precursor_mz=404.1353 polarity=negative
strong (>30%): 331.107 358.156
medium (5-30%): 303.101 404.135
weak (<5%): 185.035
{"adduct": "[M-H]-", "neutral_mass": "405.1437", "formula": "C21H19N5O4", "precursor_ion": "C21H18N5O4-", "name": "methyl 2-{[5-(1-ethyl-1H-1,2,3-benzotriazole-5-amido)quinolin-8-yl]oxy}acetate", "smiles": "CCn1nnc2cc(C(=O)Nc3ccc(OCC(=O)OC)c4ncccc34)ccc21", "instrument": "Bruker timsTOF Pro 2", "collision_energy": "20 eV", "ccs": "208.8"}
